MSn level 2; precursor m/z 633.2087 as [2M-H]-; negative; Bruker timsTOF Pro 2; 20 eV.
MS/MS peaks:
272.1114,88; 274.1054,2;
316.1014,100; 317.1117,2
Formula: C17H19NO3S
Smiles: C(CC(=O)NC(C(=O)O)c1ccc(C)c(C)c1)c1cccs1
